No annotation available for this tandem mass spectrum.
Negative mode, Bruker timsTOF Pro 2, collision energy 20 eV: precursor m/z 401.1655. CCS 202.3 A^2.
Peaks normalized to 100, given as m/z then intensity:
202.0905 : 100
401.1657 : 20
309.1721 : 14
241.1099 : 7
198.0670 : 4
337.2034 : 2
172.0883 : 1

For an [M-H]- ion, the uncharged species has mass 401.1655 + 1.0073 = 402.1728 Da.
123 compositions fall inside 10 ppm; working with C20H26N4O3S (+0.5 ppm; RDBE 10).
Fragments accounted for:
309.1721 C18H21N4O-, loss of C2H4O2S
241.1099 C13H13N4O-, loss of C7H12O2S
202.0905 C9H16NO2S-, loss of C11H9N3O
198.0670 C11H8N3O-, loss of C9H17NO2S
Parts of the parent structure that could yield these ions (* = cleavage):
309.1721 *N(CC1(*)CCCCC1)C(=O)Nc1cnn(Cc2ccccc2)c1
202.0905 *N1CCS(=O)(=O)C2(CCCCC2)C1
198.0670 *C(=O)Nc1cnn(Cc2ccccc2)c1
The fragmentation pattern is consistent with O=C(Nc1cnn(Cc2ccccc2)c1)N1CCS(=O)(=O)C2(CCCCC2)C1, formula C20H26N4O3S.
